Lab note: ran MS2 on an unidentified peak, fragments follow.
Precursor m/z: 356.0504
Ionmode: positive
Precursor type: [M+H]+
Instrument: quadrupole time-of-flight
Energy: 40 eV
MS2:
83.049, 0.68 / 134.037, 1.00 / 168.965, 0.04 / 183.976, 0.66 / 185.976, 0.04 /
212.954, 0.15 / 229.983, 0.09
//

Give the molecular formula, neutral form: C15H18BrNO4
Annotated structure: CC1CC(C(=O)NC(C(=O)O)c2ccccc2Br)C(C)O1
